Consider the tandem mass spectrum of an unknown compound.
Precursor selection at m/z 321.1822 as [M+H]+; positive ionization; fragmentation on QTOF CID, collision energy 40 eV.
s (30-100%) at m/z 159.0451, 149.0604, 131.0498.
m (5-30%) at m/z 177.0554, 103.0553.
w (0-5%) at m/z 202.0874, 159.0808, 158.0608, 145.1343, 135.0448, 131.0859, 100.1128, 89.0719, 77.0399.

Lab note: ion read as [M+H]+, so M = 321.1822 - 1.0073 = 320.1749 Da.
Against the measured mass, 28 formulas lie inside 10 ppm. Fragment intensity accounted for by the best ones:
C15H21FN6O -3.6 ppm, 47%
C17H24N2O4 +4.1 ppm, 100%
C17H25ClN4 -5.8 ppm, 88%
C22H24O2 -8.5 ppm, 87%
C14H26ClFN4O -9.4 ppm, 57%
Result: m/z 89.0719 explained (C3H9N2O+, C17H24N2O4); not explained (C17H25ClN4).
Most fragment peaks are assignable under C17H24N2O4, so it is kept (+4.1 ppm, RDBE 7).
What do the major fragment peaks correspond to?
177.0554 C10H9O3+, loss of C7H16N2O
159.0808 C11H11O+, loss of C6H14N2O3
159.0451 C10H7O2+, loss of C7H18N2O2
149.0604 C9H9O2+, loss of C8H16N2O2
135.0448 C8H7O2+, loss of C9H18N2O2
131.0498 C9H7O+, loss of C8H18N2O3
103.0553 C8H7+, loss of C9H18N2O4
Substructure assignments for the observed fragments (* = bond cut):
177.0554 *C(=O)CCc1ccccc1C(=O)O
159.0451 *C(=O)CCc1ccccc1C(*)=O
149.0604 *CCc1ccccc1C(=O)O
135.0448 *Cc1ccccc1C(=O)O
Output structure CC(NC(=O)CCc1ccccc1C(=O)O)C(=O)NC(C)(C)C, formula C17H24N2O4.
